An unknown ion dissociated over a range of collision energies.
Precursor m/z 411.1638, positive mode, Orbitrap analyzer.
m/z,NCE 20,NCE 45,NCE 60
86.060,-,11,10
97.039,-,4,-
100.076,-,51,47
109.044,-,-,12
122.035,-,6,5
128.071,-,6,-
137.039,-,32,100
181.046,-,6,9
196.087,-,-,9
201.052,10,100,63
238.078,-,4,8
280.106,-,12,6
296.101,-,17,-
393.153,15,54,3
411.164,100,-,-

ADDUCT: [M+H]+
FRAGMENTS: 393.153 C19H20F3N4O2+; 296.101 C14H13F3N3O+; 280.106 C14H13F3N3+; 201.052 C10H8F3O+; 100.076 C5H10NO+; 86.060 C4H8NO+
FORMULA: C19H21F3N4O3
SMILES: O=C(Nc1ccn(CC(=O)N2CCOCC2)n1)c1ccccc1CCC(F)(F)F
